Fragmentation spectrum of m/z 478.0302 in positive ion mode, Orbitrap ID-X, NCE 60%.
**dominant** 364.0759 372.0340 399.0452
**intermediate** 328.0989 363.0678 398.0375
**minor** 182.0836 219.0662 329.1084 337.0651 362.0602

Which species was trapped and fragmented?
[M+H]+
Proposed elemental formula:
C20H14Cl2FN5O2S
What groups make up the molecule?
aniline nitrogen, sulfonamide, benzene ring, pyridine, pyrimidine, aryl fluoride, aryl chloride
Translate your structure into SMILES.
CS(=O)(=O)Nc1cc(-c2ccc3ncnc(Nc4ccc(F)c(Cl)c4)c3c2)cnc1Cl
